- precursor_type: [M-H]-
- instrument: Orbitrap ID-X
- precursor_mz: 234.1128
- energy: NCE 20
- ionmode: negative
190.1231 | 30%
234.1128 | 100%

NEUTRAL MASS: 235.1208
FRAGMENTS: 190.1231 C12H16NO-
NEUTRAL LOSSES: CO2 (carbon dioxide) to 190.1231
FORMULA: C13H17NO3
RDBE: 6
SMILES: O=C(O)c1cc2c([nH]c1=O)CCC(C(C)C)C2
